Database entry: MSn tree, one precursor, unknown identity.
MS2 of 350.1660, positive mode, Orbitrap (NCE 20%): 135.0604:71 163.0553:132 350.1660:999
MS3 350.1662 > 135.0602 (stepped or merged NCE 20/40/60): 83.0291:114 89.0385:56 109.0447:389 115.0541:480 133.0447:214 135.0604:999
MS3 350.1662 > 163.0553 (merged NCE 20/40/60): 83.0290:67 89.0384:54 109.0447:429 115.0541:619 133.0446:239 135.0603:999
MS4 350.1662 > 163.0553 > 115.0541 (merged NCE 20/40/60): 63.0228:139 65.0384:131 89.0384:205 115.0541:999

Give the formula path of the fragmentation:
C21H21FN3O+ -(C12H13N3O)-> C9H8F+
C21H21FN3O+ -(C11H13N3)-> C10H8FO+ -(CHFO)-> C9H7+
Which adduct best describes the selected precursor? [M+H]+. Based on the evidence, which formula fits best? C21H20FN3O. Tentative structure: Cc1nc2ccccc2n1C1CN(C(=O)C2(c3ccc(F)cc3)CC2)C1.
